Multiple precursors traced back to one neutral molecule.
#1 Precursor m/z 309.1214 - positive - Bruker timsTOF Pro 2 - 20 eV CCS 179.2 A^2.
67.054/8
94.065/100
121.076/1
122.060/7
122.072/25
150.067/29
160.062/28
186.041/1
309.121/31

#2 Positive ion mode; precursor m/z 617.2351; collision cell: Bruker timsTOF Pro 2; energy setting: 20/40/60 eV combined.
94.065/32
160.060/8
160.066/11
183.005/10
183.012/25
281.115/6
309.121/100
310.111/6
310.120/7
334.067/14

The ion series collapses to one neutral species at 308.1141 from 309.1214 as [M+H]+, 308.1139 from 617.2351 as [2M+H]+.
Question: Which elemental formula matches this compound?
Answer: C14H12N8O
Question: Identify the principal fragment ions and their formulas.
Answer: from the [M+H]+ precursor, 160.062 C7H6N5+, 122.072 C6H8N3+
Question: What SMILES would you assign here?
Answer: c1cc2[nH]nnc2cc1-c1noc(C2CCCc3[nH]nnc32)n1
